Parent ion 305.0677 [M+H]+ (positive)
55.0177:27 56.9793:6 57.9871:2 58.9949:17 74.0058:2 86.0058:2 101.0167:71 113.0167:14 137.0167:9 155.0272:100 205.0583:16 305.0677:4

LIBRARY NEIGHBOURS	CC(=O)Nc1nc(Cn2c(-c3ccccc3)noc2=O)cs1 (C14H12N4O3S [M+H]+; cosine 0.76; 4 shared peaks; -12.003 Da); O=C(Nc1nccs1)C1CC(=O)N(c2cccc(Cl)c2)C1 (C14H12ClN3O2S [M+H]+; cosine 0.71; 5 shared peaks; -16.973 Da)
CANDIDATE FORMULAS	C9H14ClN6O2P (0.0 ppm), C11H11F3N4OS (-0.5 ppm), C14H10F2N4S (+3.3 ppm), C10H15F3O5S (+3.9 ppm); 34 CHNOPSFCl formulas within 5 ppm
FORMULA	C11H11F3N4OS
SMILES	Cc1cc(C(F)(F)F)nn1CCC(=O)Nc1nccs1
INSTRUMENT	Orbitrap ID-X, MSn scans merged into one pseudo-MS2
COLLISION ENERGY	stepped or merged NCE 20/30/40/60
